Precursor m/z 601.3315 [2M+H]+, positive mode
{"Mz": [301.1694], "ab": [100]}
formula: C13H24N4O2S
fragments: 301.1694 C13H25N4O2S+
instrument: Bruker timsTOF Pro 2
collision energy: 20 eV
ccs: 242.0
